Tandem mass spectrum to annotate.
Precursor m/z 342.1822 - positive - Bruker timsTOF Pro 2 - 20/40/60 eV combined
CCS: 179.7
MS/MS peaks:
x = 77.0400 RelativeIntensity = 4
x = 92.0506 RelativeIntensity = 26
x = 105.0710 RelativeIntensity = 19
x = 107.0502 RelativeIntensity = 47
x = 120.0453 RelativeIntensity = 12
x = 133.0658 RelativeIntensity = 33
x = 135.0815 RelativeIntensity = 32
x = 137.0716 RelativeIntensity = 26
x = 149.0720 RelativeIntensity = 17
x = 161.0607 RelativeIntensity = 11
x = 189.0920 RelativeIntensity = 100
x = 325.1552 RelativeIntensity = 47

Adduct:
[M+H]+
Assigned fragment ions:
325.1552 C19H21N2O3+, 189.0920 C12H13O2+, 135.0815 C9H11O+, 133.0658 C9H9O+, 107.0502 C7H7O+
Note: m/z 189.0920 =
C12H13O2+
Neutral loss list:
H3N (ammonia) to 325.1552
Best-fit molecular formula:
C19H23N3O3
Total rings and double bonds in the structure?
10
Which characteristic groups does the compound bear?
amide, benzene ring, pyridine
Any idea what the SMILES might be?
c1cc(CC(CNC(=O)c2cccc(C)n2)C(N)=O)ccc1OCC
